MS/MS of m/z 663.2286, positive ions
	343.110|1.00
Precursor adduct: [2M+Na]+
Calculate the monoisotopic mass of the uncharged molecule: 320.1195
Predicted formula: C16H20N2O3S
State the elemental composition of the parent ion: C32H40N4NaO6S2+
MS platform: Bruker timsTOF Pro 2
Collision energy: 40 eV
Collision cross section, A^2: 254.8
